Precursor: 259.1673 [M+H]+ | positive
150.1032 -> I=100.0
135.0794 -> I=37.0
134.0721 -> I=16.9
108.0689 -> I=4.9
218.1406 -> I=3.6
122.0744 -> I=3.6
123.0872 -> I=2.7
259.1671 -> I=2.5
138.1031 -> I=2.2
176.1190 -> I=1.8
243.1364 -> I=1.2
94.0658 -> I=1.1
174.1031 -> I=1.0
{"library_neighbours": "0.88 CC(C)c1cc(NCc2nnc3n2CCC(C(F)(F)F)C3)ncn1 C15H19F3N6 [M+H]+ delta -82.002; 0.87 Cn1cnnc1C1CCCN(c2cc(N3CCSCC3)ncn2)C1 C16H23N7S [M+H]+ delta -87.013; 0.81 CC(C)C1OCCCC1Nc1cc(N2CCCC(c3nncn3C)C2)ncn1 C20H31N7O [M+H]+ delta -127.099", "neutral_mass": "258.1593", "formula": "C13H18N6", "name": "4-[3-(5-methyl-1H-1,2,4-triazol-3-yl)azetidin-1-yl]-6-(propan-2-yl)pyrimidine", "smiles": "Cc1nc(C2CN(c3cc(C(C)C)ncn3)C2)n[nH]1", "instrument": "Bruker timsTOF Pro 2", "collision_energy": "40 eV", "ccs": "167.5"}
